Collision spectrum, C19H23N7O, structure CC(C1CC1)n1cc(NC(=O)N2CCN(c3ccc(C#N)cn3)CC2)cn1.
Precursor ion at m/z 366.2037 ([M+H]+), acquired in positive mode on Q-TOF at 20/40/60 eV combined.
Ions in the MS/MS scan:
abundant (above 30% of base peak): 146.072 189.114 215.093 298.141 | less abundant (5-30%): 103.029 119.061 172.087 173.083 178.098 366.204 | low abundance (below 5%): 69.070 110.036 120.057 144.056
Collision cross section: 181.2
